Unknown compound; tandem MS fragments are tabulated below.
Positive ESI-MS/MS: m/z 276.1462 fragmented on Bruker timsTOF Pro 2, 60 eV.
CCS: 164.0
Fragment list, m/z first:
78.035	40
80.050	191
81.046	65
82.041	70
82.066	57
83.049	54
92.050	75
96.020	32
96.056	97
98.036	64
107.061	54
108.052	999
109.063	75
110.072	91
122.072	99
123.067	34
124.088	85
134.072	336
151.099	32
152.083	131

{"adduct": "[M+H]+", "neutral_mass": "275.1382", "precursor_ion": "C13H18N5O2+", "fragments": "152.083 C7H10N3O+; 134.072 C7H8N3+; 122.072 C6H8N3+; 96.056 C4H6N3+; 80.050 C5H6N+", "formula": "C13H17N5O2", "rdbe": "8", "groups": "amide", "smiles": "C1(c2ncn[nH]2)CCC(CNC(=O)c2[nH]ccc2C)O1"}
